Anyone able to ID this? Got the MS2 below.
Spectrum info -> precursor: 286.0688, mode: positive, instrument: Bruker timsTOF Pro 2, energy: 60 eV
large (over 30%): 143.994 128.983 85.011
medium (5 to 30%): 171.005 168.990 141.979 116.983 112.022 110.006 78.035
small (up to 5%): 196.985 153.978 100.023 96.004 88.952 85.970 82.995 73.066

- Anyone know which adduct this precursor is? [M+H]+
- Neutral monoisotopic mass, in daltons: 285.0606
- Peak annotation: 171.005 C6H7N2S2+; 168.990 C6H5N2S2+; 141.979 C5H4NS2+; 78.035 C5H4N+
- Suggest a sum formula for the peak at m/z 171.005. C6H7N2S2+
- Which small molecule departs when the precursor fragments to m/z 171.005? C5H9NO2
- Proposed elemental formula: C11H15N3O2S2
- DBE: 6
- Translate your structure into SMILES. Cc1cc2sc(NC(=O)NC(C)(C)CO)nc2s1
